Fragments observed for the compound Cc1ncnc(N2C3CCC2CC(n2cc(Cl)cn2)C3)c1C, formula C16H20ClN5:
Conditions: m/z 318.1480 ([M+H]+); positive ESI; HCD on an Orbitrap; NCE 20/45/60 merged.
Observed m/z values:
Ion m/z & Relative intensity [%] & annotation \\
67.0539 & 15 & C5H7+ \\
91.0539 & 11 & C7H7+ \\
93.0695 & 20 & C7H9+ \\
124.0865 & 47 & C6H10N3+ \\
136.0866 & 6 & C7H10N3+ \\
174.1025 & 7 & C10H12N3+ \\
216.1496 & 58 & C13H18N3+ \\
222.1058 & 7 &  \\
318.1477 & 100 & C16H21ClN5+ \\
